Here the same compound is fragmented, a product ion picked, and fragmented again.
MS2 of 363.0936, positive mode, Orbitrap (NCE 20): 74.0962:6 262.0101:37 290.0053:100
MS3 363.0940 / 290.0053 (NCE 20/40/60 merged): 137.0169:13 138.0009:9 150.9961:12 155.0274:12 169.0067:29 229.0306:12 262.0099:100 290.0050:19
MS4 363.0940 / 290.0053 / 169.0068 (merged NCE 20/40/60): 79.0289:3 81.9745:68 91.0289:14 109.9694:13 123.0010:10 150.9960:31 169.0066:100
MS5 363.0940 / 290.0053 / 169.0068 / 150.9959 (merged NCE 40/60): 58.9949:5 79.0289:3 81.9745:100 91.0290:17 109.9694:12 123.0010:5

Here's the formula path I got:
C16H19N4O2S2+, minus C4H11N gives C12H8N3O2S2+
Which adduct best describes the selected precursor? [M+H]+
What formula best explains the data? C16H18N4O2S2
SMILES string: CCN(CC)C(=O)Cn1nc(-c2cccs2)c2sc(C)nc2c1=O
